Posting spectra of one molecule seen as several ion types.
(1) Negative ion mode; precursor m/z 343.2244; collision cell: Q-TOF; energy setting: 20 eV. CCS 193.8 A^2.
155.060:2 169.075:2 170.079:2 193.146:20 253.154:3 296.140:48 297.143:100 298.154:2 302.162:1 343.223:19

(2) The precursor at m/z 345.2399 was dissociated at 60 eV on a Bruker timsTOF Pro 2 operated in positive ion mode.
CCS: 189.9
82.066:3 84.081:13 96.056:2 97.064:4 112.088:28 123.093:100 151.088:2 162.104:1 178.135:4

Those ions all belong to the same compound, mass 344.2317 from 343.2244 as [M-H]-, 344.2326 from 345.2399 as [M+H]+.
1. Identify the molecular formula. C18H28N6O
2. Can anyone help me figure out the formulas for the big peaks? from the [M+H]+ precursor, 178.135 C10H16N3+; 123.093 C7H11N2+; 112.088 C5H10N3+; 97.064 C6H9O+; 84.081 C5H10N+
3. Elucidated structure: Cc1nn(C)c(C)c1CC(=O)N1CCCCC1c1n[nH]c(C(C)C)n1
